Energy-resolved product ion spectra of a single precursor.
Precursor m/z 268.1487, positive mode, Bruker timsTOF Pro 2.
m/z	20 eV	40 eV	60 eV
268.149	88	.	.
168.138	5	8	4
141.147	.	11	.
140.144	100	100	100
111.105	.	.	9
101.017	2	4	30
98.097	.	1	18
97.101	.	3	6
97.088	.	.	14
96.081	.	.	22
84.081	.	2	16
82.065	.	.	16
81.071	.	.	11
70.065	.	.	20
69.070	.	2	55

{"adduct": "[M+H]+", "fragments": "140.144 C9H18N+; 101.017 C3H5N2S+; 98.097 C6H12N+; 97.088 C6H11N+; 96.081 C6H10N+; 84.081 C5H10N+; 82.065 C5H8N+; 81.071 C6H9+", "formula": "C13H21N3OS", "smiles": "CCC1(C)CCCN(CC(=O)Nc2nccs2)C1"}
